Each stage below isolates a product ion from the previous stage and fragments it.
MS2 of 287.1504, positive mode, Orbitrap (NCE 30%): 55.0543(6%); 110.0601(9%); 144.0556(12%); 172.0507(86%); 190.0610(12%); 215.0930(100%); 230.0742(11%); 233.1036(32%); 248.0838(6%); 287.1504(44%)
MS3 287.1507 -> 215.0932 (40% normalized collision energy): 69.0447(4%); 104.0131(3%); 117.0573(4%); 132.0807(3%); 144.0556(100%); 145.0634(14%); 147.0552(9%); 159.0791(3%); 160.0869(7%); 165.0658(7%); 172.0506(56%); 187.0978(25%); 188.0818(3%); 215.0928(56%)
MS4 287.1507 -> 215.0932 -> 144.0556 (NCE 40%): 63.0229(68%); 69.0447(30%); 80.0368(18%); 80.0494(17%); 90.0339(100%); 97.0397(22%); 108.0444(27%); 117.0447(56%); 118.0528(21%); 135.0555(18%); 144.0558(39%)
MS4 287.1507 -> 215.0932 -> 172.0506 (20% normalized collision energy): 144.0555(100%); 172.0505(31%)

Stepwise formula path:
C15H19N4O2+ -(C4H8O)-> C11H11N4O+ -(C3H5NO)-> C8H6N3+
C15H19N4O2+ -(C4H8O)-> C11H11N4O+ -(C2H5N)-> C9H6N3O+
Adduct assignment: [M+H]+
So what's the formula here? C15H18N4O2
Give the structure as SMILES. C1COCCC(C)N1C(=O)c1ccnc(-n2cccn2)c1
